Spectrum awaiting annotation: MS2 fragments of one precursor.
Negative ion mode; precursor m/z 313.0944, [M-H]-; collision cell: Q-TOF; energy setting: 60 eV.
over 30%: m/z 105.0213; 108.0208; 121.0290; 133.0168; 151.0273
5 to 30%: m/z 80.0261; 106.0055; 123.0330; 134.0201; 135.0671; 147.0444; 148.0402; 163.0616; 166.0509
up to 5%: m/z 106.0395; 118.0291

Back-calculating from [M-H]-, 313.0944 + 1.0073 yields a neutral mass of 314.1017 Da.
A 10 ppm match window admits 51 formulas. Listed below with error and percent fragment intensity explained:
C15H14N4O4 +0.5 ppm, 100%
C12H15FN4O5 -3.1 ppm, 100%
C9H15N8O3P +3.8 ppm, 100%
Candidate C15H14N4O4 preferred (+0.5 ppm, RDBE 11); candidates such as C12H15FN4O5 achieve the same coverage only with more heteroatom kinds.
Main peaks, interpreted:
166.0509 C8H8NO3-, loss of C7H5N3O
163.0616 C7H7N4O-, loss of C8H6O3
148.0402 C8H6NO2-, loss of C7H7N3O2
147.0444 C9H7O2-, loss of C6H6N4O2
135.0671 C6H7N4-, loss of C9H6O4
123.0330 C4H3N4O-, loss of C11H10O3
121.0290 C7H5O2-, loss of C8H8N4O2
108.0208 C4H2N3O-, loss of C11H11NO3
105.0213 C4HN4-, loss of C11H12O4
The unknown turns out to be N-{[3-(furan-2-yl)-1H-1,2,4-triazol-5-yl]methyl}-2-hydroxy-4-methoxybenzamide; its formula is C15H14N4O4 and its SMILES is c1cc(OC)cc(O)c1C(=O)NCc1nc(-c2ccco2)n[nH]1.
